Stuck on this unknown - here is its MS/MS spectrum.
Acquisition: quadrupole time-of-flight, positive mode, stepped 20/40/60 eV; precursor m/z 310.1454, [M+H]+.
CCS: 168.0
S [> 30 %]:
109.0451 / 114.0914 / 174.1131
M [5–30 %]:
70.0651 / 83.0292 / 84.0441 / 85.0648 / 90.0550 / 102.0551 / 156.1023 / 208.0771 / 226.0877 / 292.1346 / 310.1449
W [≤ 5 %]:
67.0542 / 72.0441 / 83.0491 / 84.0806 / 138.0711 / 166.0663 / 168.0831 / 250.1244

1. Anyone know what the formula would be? C16H20FNO4
2. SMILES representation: O=C(O)CCN(C(=O)Cc1ccc(F)cc1)C1CCOCC1
3. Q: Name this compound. 3-[2-(4-fluorophenyl)-N-(oxan-4-yl)acetamido]propanoic acid
